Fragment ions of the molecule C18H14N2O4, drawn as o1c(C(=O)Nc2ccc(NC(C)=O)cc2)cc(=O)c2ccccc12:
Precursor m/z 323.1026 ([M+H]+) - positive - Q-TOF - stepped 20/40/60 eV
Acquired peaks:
77.039		11
89.039		4
91.055		11
107.061		11
108.068		7
121.029		13
131.061		5
147.046		37
163.039		3
187.051		6
238.087		3
253.098		6
281.092		100
305.092		11
323.103		32
